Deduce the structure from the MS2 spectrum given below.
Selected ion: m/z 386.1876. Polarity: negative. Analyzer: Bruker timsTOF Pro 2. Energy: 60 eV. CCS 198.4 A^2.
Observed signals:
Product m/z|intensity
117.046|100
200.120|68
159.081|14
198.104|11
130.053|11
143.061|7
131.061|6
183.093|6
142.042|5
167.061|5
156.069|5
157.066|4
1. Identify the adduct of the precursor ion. [M-H]-
2. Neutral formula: C24H25N3O2
3. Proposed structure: O=C(C1CC12CCOc1ccccc12)N1CCCCC1c1nc2ccccc2[nH]1
4. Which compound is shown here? 2-[1-({2,3-dihydrospiro[1-benzopyran-4,1'-cyclopropan]-3'-yl}carbonyl)piperidin-2-yl]-1H-1,3-benzodiazole
